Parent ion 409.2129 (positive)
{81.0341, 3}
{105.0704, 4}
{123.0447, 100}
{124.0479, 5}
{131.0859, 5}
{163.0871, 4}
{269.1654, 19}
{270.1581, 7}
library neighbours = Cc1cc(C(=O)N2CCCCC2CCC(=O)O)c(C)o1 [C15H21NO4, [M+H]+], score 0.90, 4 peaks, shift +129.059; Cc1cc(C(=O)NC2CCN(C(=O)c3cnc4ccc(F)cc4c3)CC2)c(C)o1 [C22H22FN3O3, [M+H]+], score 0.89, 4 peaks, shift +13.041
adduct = [M+H]+
neutral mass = 408.2049
formula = C24H28N2O4
precursor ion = C24H29N2O4+
smiles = Cc1cc(C(=O)NCC(NC(=O)c2cc(C)oc2C)C(C)c2ccccc2)c(C)o1
name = N-{1-[(2,5-dimethylfuran-3-yl)formamido]-3-phenylbutan-2-yl}-2,5-dimethylfuran-3-carboxamide
instrument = Bruker timsTOF Pro 2
collision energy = 40 eV
ccs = 203.4
